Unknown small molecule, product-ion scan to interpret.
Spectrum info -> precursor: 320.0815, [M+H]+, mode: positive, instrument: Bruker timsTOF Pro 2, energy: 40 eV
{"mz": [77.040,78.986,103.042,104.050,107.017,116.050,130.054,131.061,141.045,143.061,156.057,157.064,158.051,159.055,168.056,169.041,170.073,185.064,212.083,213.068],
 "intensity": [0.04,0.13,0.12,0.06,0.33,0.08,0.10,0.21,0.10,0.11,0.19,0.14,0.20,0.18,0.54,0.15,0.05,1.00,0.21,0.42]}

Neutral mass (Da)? 319.0739. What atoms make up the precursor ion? C13H14N5O3S+. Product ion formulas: 107.017 C3H7O2S+; 78.986 CH3O2S+; 77.040 C6H5+. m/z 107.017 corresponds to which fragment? C3H7O2S+. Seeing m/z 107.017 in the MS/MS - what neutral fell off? C10H7N5O. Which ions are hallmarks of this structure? 77.040 = phenyl. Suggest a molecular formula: C13H13N5O3S. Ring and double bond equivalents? 10. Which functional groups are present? benzene ring; pyrimidine. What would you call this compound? 6-(2-methanesulfonylethyl)-3-phenyl-3H,6H,7H-[1,2,3]triazolo[4,5-d]pyrimidin-7-one. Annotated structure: CS(=O)(=O)CCn1cnc2c(nnn2-c2ccccc2)c1=O.
